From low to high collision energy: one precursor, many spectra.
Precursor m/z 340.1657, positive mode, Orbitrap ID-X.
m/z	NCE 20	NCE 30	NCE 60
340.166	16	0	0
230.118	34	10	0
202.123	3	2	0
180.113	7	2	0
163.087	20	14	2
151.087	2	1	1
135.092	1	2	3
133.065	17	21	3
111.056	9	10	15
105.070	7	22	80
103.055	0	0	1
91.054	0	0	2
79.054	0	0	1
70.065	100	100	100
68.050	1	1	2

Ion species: [M+H]+. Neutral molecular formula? C19H21N3O3. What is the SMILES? C1CN(C(=O)C2Cc3ccccc3CO2)CC1Oc1ccc(C)nn1.
